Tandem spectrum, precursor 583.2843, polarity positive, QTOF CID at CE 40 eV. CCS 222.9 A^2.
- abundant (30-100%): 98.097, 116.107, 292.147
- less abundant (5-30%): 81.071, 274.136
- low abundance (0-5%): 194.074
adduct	[2M+H]+
neutral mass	291.1383
formula	C15H18FN3O2
rdbe	8
smiles	OC1CCCCC1NC(=O)NCc1cc(C#N)ccc1F
